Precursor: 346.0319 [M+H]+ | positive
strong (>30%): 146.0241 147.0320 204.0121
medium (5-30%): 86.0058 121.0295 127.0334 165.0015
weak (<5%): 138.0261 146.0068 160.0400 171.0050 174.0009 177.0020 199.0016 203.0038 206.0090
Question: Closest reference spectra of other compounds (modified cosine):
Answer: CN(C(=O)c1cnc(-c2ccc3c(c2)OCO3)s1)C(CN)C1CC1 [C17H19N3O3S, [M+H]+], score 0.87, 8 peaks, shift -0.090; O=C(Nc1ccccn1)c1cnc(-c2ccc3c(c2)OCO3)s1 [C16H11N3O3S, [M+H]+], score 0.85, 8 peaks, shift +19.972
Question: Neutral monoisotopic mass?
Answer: 345.0242
Question: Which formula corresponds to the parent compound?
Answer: C15H11N3O3S2
Question: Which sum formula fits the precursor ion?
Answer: C15H12N3O3S2+
Question: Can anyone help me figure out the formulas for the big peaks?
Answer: 204.0121 C10H6NO2S+; 174.0009 C9H4NOS+; 146.0068 C8H4NS+; 121.0295 C7H5O2+; 86.0058 C3H4NS+
Question: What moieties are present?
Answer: amide; benzene ring; thiazole
Question: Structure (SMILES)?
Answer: CN(C(=O)c1cnc(-c2ccc3c(c2)OCO3)s1)c1nccs1
Question: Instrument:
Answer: Bruker timsTOF Pro 2
Question: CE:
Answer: 60 eV
Question: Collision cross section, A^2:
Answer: 177.3
